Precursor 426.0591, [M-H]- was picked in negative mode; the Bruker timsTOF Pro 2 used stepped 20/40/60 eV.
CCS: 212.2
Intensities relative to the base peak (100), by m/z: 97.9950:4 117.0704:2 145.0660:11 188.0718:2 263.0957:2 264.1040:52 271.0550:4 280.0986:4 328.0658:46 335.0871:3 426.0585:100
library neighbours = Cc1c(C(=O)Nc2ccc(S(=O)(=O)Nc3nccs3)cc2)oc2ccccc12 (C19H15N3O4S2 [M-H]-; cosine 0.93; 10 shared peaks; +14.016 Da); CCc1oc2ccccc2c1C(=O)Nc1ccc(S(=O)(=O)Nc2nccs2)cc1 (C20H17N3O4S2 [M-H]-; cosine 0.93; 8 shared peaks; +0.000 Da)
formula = C20H17N3O4S2
smiles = Cc1ccc2oc(C(=O)Nc3ccc(S(=O)(=O)Nc4nccs4)cc3)c(C)c2c1
